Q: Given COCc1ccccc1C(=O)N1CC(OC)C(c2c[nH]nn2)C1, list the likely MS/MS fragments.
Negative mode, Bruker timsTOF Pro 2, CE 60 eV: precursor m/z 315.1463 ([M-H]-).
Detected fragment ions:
132.0450(1.00) [C8H6NO-]; 94.0414(0.38) [C4H4N3-]; 194.0592(0.37); 105.0458(0.28) [C6H5N2-]; 123.0429(0.27); 144.0442(0.27); 118.0412(0.24) [C6H4N3-]; 182.0593(0.15)
